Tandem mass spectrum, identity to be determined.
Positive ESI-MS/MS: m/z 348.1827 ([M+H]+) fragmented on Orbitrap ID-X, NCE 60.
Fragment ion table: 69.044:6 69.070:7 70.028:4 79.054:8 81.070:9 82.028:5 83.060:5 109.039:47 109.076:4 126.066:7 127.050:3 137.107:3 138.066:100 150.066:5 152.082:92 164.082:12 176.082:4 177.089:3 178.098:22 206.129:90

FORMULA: C17H22FN5O2
SMILES: CCc1ncnc(OCC2CCN(c3nccc(OC)n3)CC2)c1F
